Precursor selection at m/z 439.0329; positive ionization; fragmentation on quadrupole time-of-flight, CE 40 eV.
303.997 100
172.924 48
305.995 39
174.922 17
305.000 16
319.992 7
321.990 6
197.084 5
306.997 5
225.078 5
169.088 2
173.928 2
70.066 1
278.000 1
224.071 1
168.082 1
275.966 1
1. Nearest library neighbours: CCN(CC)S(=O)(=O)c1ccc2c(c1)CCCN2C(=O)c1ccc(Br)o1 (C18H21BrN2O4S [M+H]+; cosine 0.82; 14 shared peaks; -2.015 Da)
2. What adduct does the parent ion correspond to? [M+H]+
3. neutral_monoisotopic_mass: 438.0249
4. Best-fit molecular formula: C18H19BrN2O4S
5. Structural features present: amide, sulfonamide, benzene ring, pyrrolidine, furan, aryl bromide
6. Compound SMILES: O=C(c1ccc(Br)o1)N1CCCc2cc(S(=O)(=O)N3CCCC3)ccc21
